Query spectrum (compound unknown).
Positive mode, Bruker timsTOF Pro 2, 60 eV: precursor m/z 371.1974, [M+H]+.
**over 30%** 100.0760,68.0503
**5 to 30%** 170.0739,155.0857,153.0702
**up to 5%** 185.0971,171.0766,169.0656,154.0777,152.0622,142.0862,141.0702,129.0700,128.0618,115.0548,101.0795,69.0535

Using [M+H]+, the arithmetic 371.1974 - 1.0073 gives 370.1901 Da for M.
Even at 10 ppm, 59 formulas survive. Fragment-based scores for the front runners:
C14H26N8O2S +0.5 ppm, 92%
C21H26N2O4 +2.3 ppm, 97%
C11H24F2N8O4 +3.4 ppm, 93%
C19H23FN6O -4.4 ppm, 97%
Equal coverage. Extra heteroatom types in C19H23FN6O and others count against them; C21H26N2O4 stands (+2.3 ppm, RDBE 10).
Main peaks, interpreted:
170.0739 C12H10O+, loss of C9H17N2O3
155.0857 C12H11+, loss of C9H16N2O4
153.0702 C12H9+, loss of C9H18N2O4
100.0760 C5H10NO+, loss of C16H17NO3
68.0503 C4H6N+, loss of C17H21NO4
Interpreted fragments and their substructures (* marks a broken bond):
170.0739 *Cc1c(OC)ccc2ccccc12
155.0857 *CCc1c(*)ccc2ccccc12
153.0702 *CCc1c(*)ccc2ccccc12
100.0760 *C1CC(OC)CN1*
Result: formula C21H26N2O4, SMILES C1C(OC)CN(C(C)=O)C1C(=O)NCCc1c(OC)ccc2ccccc12
FYI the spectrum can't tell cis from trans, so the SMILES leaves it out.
